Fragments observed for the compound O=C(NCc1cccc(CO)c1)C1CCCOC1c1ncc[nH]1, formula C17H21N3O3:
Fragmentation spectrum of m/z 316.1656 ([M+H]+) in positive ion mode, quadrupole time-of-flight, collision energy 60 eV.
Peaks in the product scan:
|m/z|Relative intensity|label|
|-----|-----|-----|
|77.0393|58|C6H5+|
|81.0454|61|C4H5N2+|
|82.0528|36|C4H6N2+|
|91.0549|40|C7H7+|
|106.0530|37|C6H6N2+|
|107.0609|100|C6H7N2+|
|108.0685|73|C6H8N2+|
|111.0446|35|C6H7O2+|
|119.0610|44|C7H7N2+|
|121.0666|99|C8H9O+|
|133.0765|60|C8H9N2+|
|135.0921|32|C8H11N2+|
CCS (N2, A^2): 170.9
